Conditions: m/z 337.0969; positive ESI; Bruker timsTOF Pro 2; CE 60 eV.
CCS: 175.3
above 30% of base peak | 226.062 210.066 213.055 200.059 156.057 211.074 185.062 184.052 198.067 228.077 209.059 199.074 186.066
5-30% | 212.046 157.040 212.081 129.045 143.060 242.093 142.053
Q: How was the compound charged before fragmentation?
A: [M+H]+
Q: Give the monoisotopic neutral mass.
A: 336.0892
Q: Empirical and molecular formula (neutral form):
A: C14H16N4O4S
Q: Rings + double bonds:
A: 9
Q: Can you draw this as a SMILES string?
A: COc1cc(OC)c2ncc(C#N)c(NCCS(N)(=O)=O)c2c1
